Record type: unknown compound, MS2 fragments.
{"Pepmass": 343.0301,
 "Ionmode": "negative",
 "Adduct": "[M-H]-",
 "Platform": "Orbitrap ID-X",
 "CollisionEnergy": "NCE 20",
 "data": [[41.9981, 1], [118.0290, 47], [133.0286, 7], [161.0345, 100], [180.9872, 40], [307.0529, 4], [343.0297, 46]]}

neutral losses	ClH (hydrogen chloride) to 307.0529
formula	C17H13ClN2O2S
smiles	Cc1ccc2c(Cl)c(C(=O)NN=Cc3cccc(O)c3)sc2c1
